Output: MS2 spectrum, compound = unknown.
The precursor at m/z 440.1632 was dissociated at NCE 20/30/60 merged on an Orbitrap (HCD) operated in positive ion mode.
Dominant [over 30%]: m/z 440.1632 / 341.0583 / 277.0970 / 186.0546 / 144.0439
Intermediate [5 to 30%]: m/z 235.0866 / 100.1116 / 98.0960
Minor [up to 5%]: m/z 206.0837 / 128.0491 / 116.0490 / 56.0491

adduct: [M+H]+
formula: C23H25N3O4S
smiles: Cc1onc(-c2ccccc2)c1C(=O)Nc1ccc(S(=O)(=O)N2CCC(C)CC2)cc1
name: 5-methyl-N-{4-[(4-methylpiperidin-1-yl)sulfonyl]phenyl}-3-phenyl-1,2-oxazole-4-carboxamide
